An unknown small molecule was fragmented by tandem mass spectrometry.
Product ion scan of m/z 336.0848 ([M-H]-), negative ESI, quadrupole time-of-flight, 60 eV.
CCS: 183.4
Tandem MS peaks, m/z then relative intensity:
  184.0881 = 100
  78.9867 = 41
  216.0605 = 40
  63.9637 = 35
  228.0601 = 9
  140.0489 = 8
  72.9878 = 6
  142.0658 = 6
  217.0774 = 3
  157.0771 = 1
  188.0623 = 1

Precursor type [M-H]-; M(neutral) = 336.0848 + 1.0073 = 337.0921 Da.
Candidates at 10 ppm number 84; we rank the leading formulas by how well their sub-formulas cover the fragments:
C15H19N3O2S2 +0.6 ppm, 99%
C13H21FNO4PS +2.3 ppm, 98%
C10H22F2NO5PS -1.1 ppm, 95%
C14H21ClFNO3S +1.8 ppm, 94%
C13H24NO3PS2 -4.3 ppm, 94%
Equal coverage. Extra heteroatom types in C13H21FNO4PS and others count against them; C15H19N3O2S2 stands (+0.6 ppm, RDBE 8).
Candidate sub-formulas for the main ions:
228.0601 C12H10N3S-, loss of C3H8O2S
216.0605 C11H10N3S-, loss of C4H8O2S
184.0881 C11H10N3-, loss of C4H8O2S2
78.9867 CH3O2S-, loss of C14H15N3S
63.9637 O2S-, loss of C15H18N3S
Verdict: 5-(2,3-dihydro-1H-inden-5-yl)-3-[(3-methanesulfonylpropyl)sulfanyl]-1H-1,2,4-triazole, formula C15H19N3O2S2, SMILES CS(=O)(=O)CCCSc1n[nH]c(-c2ccc3c(c2)CCC3)n1.
